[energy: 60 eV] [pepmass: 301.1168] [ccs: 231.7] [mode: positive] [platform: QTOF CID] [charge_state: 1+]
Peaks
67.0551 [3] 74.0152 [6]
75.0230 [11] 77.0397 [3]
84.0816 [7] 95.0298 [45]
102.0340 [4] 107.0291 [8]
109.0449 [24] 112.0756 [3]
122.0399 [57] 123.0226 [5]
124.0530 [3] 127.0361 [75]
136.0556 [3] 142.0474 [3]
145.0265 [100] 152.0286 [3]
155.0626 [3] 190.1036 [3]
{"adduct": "[M+H]+", "neutral_mass": "300.1086", "precursor_ion": "C14H16F3N2O2+", "fragments": "145.0265 C7H4F3+; 109.0449 C7H6F+; 75.0230 C6H3+", "diagnostic_ions": "109.0449 = fluorobenzyl; 84.0816 = tetrahydropyridinium (piperidine type)", "formula": "C14H15F3N2O2", "rdbe": "7", "groups": "amide, benzene ring, piperidine, aryl fluoride", "smiles": "NC(=O)C1CCCN(C(=O)C(F)(F)c2ccc(F)cc2)C1"}
